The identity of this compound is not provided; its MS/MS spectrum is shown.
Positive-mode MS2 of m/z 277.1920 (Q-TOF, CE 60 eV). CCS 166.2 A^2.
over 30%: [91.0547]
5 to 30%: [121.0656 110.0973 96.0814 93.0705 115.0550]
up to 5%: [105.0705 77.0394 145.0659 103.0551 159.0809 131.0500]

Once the [M+H]+ adduct is accounted for, M = 277.1920 - 1.0073 = 276.1847 Da.
Searched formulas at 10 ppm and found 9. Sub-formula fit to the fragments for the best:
C16H24N2O2 +3.4 ppm, 100%
C11H25ClN6 +6.5 ppm, 27%
C9H21FN8O +9.0 ppm, 21%
C16H24N2O2 explains the most fragment signal, so it is taken as the formula (+3.4 ppm, 6 rings plus double bonds).
Observed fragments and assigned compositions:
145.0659 C10H9O+, loss of C6H16N2O
121.0656 C8H9O+, loss of C8H16N2O
115.0550 C9H7+, loss of C7H18N2O2
110.0973 C7H12N+, loss of C9H13NO2
105.0705 C8H9+, loss of C8H16N2O2
96.0814 C6H10N+, loss of C10H15NO2
93.0705 C7H9+, loss of C9H16N2O2
91.0547 C7H7+, loss of C9H18N2O2; benzyl/tropylium
77.0394 C6H5+, loss of C10H20N2O2; phenyl
Proposed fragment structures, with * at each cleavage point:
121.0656 *Cc1ccccc1OC
110.0973 *C1CCCN(C(*)C)C1
96.0814 *CC1CCCN(*)C1
93.0705 *Cc1ccccc1*
Taken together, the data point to COc1ccccc1CC1CCCN(C(C)C(N)=O)C1 (C16H24N2O2).
